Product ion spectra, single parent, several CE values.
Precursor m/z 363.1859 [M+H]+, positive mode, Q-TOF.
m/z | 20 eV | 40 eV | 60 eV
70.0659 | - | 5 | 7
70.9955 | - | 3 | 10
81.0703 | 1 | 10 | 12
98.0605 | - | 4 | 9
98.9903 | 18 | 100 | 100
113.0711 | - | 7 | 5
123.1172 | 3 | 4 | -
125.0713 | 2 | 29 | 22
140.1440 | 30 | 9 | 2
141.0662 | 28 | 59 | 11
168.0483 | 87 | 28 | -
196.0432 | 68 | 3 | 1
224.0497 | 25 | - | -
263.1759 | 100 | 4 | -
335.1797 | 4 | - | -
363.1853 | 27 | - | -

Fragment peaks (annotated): 263.1759 C15H23N2O2+, 141.0662 C6H9N2O2+, 140.1440 C9H18N+, 125.0713 C6H9N2O+, 81.0703 C6H9+
Deduce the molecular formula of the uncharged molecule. C18H26N4O2S
Identify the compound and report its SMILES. Cc1nnsc1C(=O)N1CCCC1C(=O)N1CCCC1C1CCCC1
